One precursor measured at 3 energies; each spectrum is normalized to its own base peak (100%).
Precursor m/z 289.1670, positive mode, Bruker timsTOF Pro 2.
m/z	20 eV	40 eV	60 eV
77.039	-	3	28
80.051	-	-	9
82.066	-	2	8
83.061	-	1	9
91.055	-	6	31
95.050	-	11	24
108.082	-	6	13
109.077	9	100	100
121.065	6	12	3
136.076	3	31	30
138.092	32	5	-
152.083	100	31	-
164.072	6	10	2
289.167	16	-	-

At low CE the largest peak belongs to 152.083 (C7H10N3O+); by high CE, 109.077 (C6H9N2+) is largest.
Which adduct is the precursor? [M+H]+. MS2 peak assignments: 152.083 C7H10N3O+; 138.092 C8H12NO+; 136.076 C8H10NO+; 121.065 C8H9O+; 109.077 C6H9N2+; 108.082 C7H10N+; 95.050 C6H7O+; 91.055 C7H7+. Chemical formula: C15H20N4O2. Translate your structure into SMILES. Cn1ccc(CCNC(=O)N2CCCc3occc3C2)n1.
